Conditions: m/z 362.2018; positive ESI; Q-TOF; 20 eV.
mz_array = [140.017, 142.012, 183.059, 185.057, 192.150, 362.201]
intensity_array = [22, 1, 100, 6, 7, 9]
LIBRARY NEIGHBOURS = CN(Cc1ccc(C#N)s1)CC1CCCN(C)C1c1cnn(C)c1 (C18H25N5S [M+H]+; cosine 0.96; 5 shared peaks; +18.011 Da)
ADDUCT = [M+H]+
FORMULA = C18H27N5OS
FRAGMENTS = 192.150 C11H18N3+, 183.059 C8H11N2OS+, 140.017 C6H6NOS+
SMILES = CN(Cc1cc(C(N)=O)cs1)CC1CCCN(C)C1c1cnn(C)c1
